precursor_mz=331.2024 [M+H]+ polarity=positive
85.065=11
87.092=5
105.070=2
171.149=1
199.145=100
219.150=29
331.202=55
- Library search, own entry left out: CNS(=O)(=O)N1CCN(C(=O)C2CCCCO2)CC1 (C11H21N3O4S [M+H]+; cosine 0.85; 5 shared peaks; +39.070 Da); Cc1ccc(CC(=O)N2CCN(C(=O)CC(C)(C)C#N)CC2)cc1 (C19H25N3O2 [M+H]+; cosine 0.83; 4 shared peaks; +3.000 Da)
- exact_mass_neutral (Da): 330.1943
- Which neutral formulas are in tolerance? C11H28ClFN6O2 (+1.5 ppm), C10H28FN6O3P (+2.0 ppm), C19H26N2O3 (+2.4 ppm), C13H27N6O2P (+5.5 ppm); 26 CHNOPSFCl formulas within 10 ppm
- Give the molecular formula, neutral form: C19H26N2O3
- Fragment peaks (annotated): 219.150 C13H19N2O+, 199.145 C10H19N2O2+, 87.092 C4H11N2+, 85.065 C5H9O+
- Determine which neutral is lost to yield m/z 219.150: C6H8O2
- Structure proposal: Cc1ccc(CC(=O)N2CCN(C(=O)C3CCCCO3)CC2)cc1
- Instrument: Bruker timsTOF Pro 2
- Collision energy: 20 eV
- CCS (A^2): 181.6
